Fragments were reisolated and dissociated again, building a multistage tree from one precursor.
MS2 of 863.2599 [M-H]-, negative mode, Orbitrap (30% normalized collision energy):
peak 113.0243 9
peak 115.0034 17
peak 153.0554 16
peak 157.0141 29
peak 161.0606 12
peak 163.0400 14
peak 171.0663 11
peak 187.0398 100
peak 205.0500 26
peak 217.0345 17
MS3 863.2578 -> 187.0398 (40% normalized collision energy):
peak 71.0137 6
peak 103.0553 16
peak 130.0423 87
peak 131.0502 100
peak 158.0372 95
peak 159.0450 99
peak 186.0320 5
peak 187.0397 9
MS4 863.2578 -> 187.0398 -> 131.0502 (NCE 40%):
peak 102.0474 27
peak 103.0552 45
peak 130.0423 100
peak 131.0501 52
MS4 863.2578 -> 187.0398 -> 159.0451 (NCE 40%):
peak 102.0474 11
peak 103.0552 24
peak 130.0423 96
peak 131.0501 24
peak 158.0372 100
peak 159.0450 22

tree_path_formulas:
C40H47O21- -(C29H40O18)-> C11H7O3- -(C2O2)-> C9H7O-
C40H47O21- -(C29H40O18)-> C11H7O3- -(CO)-> C10H7O2-
formula: C40H48O21
smiles: C1(=O)CC(C(=O)O)OC(=O)CC(CC(C)C)(C(=O)OCc2ccc(OC3OC(CO)C(O)C(O)C3O)cc2)OC2OC(CO1)C(O)C(O)C2OC(=O)C=Cc1ccc(O)cc1
